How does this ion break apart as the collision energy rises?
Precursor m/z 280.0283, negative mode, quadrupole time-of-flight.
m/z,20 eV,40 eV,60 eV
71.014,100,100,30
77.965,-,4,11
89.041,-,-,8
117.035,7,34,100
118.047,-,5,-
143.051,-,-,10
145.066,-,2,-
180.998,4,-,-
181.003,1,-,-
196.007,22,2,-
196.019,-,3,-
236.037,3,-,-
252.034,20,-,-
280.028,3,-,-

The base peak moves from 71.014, C3H3O2-, at the lowest energy to 117.035, C8H5O-, at the highest.
ADDUCT: [M-H]-
FORMULA: C12H11NO5S
SMILES: O=C(O)C1CCN1S(=O)(=O)c1cc2ccccc2o1
